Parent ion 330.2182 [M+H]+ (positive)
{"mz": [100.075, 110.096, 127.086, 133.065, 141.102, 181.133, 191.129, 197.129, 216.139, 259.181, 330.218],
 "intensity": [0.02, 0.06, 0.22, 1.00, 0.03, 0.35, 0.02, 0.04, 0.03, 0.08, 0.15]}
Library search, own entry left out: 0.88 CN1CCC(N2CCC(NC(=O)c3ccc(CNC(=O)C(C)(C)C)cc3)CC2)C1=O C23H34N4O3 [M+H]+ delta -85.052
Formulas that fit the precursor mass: C12H27N9S (-0.3 ppm), C19H27N3O2 (+1.8 ppm), C16H31ClF3N (+3.7 ppm), C18H32ClNO2 (-3.7 ppm); 12 CHNOPSFCl formulas within 5 ppm
What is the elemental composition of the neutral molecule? C19H27N3O2
Give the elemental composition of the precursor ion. C19H28N3O2+
Resolved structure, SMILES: CCc1ccccc1C(=O)NC1CCN(C2CCN(C)C2=O)CC1
Instrument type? Orbitrap ID-X
Which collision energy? 30% (normalized)
